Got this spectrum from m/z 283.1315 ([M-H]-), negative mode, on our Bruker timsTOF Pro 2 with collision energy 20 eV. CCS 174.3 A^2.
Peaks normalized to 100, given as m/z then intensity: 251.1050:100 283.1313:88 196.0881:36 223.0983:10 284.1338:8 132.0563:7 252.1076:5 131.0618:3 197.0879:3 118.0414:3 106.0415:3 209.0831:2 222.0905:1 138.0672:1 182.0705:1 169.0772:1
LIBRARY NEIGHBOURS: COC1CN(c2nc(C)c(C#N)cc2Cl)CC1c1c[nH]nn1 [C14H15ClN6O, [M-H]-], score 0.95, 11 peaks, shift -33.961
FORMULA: C14H16N6O
FRAGMENTS: 251.1050 C13H11N6-, 196.0881 C12H10N3-, 132.0563 C7H6N3-, 131.0618 C8H7N2-
SMILES: C1C(OC)C(c2c[nH]nn2)CN1c1nccc(C)c1C#N
